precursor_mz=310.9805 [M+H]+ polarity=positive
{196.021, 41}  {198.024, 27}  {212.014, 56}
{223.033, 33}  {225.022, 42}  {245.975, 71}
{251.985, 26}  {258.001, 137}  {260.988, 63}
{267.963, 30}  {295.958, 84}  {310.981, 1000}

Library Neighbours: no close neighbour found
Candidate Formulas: C13H8Cl2N2OS (-0.7 ppm), C10H2F4O7 (-1.4 ppm), C11H4ClFN4O2S (+1.5 ppm); 34 CHNOPSFCl formulas within 5 ppm
Formula: C13H8Cl2N2OS
Fragments: 295.958 C12H6Cl2N2OS+; 260.988 C12H6ClN2OS+; 258.001 C13H7ClN2S+; 245.975 C12H4Cl2N2+; 223.033 C13H7N2S+; 212.014 C12H5ClN2+
Rdbe: 10
Smiles: CSc1cc(-c2ccc(Cl)cc2Cl)[nH]c(=O)c1C#N
Instrument: Orbitrap ID-X
Collision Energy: stepped or merged NCE 20/60
